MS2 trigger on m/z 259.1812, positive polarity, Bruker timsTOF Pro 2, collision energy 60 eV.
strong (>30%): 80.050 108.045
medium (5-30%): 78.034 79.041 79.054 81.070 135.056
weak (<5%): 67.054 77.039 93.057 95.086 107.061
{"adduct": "[M+H]+", "neutral_mass": "258.1732", "formula": "C16H22N2O", "fragments": "108.045 C6H6NO+; 81.070 C6H9+; 80.050 C5H6N+; 79.041 C5H5N+; 78.034 C5H4N+", "groups": "amide, pyridine, pyrrolidine", "smiles": "O=C(c1cccnc1)N1CCC(CC2CCCC2)C1"}
